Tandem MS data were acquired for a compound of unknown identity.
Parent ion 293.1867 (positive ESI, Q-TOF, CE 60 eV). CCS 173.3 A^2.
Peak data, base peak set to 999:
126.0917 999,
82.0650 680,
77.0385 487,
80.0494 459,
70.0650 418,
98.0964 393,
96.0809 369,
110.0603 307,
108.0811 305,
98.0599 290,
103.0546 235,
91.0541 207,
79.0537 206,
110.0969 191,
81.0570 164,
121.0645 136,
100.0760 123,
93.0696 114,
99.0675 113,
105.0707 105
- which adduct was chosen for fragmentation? [M+H]+
- Predicted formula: C16H24N2O3
- What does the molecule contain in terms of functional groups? amide; alcohol; tertiary amine; benzene ring; piperidine
- Give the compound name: 1-[2-(3-ethylphenoxy)ethyl]-3-hydroxypiperidine-3-carboxamide
- Molecular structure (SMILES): CCc1cccc(OCCN2CCCC(O)(C(N)=O)C2)c1
